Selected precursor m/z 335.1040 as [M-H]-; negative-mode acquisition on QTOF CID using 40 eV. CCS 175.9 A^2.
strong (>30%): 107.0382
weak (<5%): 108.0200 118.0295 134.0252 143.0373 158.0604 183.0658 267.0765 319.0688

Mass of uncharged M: 336.1110
For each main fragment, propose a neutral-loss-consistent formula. 267.0765 C15H11N2O3-; 158.0604 C10H8NO-; 134.0252 C7H4NO2-; 118.0295 C7H4NO-; 107.0382 C6H5NO-
Identify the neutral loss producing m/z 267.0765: C4H4O
What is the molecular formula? C19H16N2O4
Total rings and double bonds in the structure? 13
Molecular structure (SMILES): COc1ccccc1NC(=O)c1ccccc1NC(=O)c1ccco1
